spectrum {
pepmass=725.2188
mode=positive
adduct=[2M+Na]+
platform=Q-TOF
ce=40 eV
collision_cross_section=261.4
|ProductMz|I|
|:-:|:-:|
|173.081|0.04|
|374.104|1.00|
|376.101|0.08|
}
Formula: C17H21NO5S
Fragments: 374.104 C17H21NNaO5S+
Smiles: CCCOc1ccccc1NS(=O)(=O)c1cc(OC)ccc1OC
